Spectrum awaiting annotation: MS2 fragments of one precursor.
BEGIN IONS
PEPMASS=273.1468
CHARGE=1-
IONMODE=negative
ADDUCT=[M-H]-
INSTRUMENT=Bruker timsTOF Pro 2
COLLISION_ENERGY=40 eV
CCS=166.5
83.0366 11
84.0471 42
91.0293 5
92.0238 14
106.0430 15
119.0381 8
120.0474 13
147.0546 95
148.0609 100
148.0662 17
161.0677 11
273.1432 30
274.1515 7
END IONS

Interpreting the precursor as [M-H]- gives M = 273.1468 + 1.0073, i.e. 274.1541 Da.
Got 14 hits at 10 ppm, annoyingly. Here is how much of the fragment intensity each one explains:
C13H18N6O -0.5 ppm, 70%
C8H18F4N6 +4.3 ppm, 36%
C12H22N2O5 +4.4 ppm, 36%
C11H23N4O2P -6.5 ppm, 38%
C13H23FN2OS +9.4 ppm, 53%
Record: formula C13H18N6O; mass accuracy -0.5 ppm; RDBE 8; chosen by fragment support.
MS2 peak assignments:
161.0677 C7H7N5-, loss of C6H10NO
148.0609 C6H6N5-, loss of C7H11NO
Substructures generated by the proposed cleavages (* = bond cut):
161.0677 *CNc1cc(C)nc2ncnn12
148.0609 *Nc1cc(C)nc2ncnn12
The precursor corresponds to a C13H18N6O species with structure c12ncnn1c(NCCCN1CCCC1=O)cc(C)n2.
